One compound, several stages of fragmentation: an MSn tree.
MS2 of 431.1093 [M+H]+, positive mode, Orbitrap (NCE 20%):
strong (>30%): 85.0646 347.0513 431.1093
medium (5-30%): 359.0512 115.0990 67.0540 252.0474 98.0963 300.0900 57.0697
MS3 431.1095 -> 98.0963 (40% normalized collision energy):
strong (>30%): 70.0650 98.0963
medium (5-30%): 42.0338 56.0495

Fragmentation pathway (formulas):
C21H23N2O4S2+ -(C15H11NO4S2)-> C6H12N+
Question: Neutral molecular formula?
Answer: C21H22N2O4S2
Question: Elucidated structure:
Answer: CN(CC1CCCO1)S(=O)(=O)c1ccc(C(=O)Nc2ccc3sccc3c2)cc1
